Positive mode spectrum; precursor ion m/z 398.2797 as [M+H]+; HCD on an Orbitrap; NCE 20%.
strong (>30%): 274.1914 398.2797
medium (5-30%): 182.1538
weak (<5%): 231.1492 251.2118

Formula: C24H35N3O2
Smiles: O=C(CC1CCCCC1)N1CCCN(C2CCN(Cc3ccccc3)C2=O)CC1
